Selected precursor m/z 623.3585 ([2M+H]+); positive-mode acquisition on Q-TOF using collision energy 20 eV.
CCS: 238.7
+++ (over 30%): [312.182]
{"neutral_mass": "311.1746", "formula": "C17H21N5O"}
